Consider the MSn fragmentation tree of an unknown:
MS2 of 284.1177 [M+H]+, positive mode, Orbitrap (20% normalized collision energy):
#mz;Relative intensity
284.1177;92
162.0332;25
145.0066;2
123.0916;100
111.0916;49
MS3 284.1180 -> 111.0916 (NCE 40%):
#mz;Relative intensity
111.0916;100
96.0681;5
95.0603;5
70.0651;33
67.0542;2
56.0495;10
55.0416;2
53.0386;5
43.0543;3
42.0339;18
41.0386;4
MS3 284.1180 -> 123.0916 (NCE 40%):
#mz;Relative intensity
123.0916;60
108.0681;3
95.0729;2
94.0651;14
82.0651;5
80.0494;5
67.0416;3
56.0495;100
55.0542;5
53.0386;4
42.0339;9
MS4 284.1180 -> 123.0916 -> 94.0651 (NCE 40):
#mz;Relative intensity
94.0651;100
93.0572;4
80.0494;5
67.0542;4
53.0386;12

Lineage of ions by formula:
C11H18N5O2S+ -(C5H7N3O2S)-> C6H11N2+
C11H18N5O2S+ -(C4H7N3O2S)-> C7H11N2+ -(CH3N)-> C6H8N+
formula	C11H17N5O2S
smiles	Cc1nn(C)c(C)c1CNS(=O)(=O)c1ccnn1C
